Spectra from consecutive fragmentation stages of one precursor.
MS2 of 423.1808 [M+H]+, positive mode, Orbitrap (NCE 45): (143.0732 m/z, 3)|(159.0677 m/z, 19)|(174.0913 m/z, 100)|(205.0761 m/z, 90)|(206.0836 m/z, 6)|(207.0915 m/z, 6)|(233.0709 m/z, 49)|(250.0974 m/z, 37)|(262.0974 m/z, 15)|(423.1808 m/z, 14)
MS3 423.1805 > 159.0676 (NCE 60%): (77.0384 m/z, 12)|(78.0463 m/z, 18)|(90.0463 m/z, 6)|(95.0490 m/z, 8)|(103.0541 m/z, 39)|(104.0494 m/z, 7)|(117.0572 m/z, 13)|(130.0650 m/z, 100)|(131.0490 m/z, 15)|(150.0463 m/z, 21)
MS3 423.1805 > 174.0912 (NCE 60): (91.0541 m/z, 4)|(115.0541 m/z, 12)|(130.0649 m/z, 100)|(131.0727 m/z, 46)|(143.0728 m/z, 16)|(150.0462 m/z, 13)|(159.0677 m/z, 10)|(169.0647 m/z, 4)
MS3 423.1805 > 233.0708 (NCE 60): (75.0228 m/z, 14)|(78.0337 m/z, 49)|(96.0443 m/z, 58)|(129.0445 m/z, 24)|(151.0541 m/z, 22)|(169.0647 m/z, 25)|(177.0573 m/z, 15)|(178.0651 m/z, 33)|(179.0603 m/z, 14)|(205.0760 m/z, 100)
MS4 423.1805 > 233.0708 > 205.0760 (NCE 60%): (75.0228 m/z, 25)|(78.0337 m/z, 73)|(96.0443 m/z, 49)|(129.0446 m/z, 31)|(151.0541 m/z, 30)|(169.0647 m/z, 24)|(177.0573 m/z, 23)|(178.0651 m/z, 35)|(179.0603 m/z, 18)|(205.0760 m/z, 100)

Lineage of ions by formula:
C26H23N4O2+ -(C16H14N3O)-> C10H9NO+
C26H23N4O2+ -(C15H11N3O)-> C11H12NO+
C26H23N4O2+ -(C11H14N2O)-> C15H9N2O+ -(CO)-> C14H9N2+
Question: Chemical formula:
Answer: C26H22N4O2
Question: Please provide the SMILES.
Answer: c1[nH]c2ccc(OC)cc2c1CCNC(=O)c1cc(-c2ccccn2)nc2ccccc12
Question: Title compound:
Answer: N-[2-(5-METHOXY-1H-INDOL-3-YL)ETHYL]-2-(PYRIDIN-2-YL)QUINOLINE-4-CARBOXAMIDE
